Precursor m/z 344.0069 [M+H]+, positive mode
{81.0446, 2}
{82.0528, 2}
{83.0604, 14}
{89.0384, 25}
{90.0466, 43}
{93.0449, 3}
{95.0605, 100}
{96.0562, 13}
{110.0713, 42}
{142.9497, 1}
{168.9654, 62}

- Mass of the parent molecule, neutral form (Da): 342.9990
- From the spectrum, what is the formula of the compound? C12H14BrN3O2S
- Note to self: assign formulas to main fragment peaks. 168.9654 C7H6Br+, 110.0713 C5H8N3+, 96.0562 C4H6N3+, 95.0605 C5H7N2+, 90.0466 C7H6+, 89.0384 C7H5+, 83.0604 C4H7N2+
- Functional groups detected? sulfonamide, benzene ring, pyrazole, aryl bromide
- SMILES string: Cc1cc(Br)ccc1S(=O)(=O)NCc1cnn(C)c1
- What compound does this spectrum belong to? 4-bromo-2-methyl-N-[(1-methyl-1H-pyrazol-4-yl)methyl]benzene-1-sulfonamide
- Instrument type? Bruker timsTOF Pro 2
- Which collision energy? 60 eV
- Collision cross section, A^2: 175.3
